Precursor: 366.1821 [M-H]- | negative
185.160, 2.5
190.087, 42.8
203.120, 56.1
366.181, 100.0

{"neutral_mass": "367.1896", "formula": "C21H25N3O3", "fragments": "203.120 C12H15N2O-, 190.087 C11H12NO2-", "smiles": "O=C(NCC(=O)N1CCc2ccccc21)C1CC=CCC1C(=O)NC1CC1", "name": "N1-cyclopropyl-N2-[2-(2,3-dihydro-1H-indol-1-yl)-2-oxoethyl]cyclohex-4-ene-1,2-dicarboxamide", "instrument": "Bruker timsTOF Pro 2", "collision_energy": "20 eV", "ccs": "206.9"}
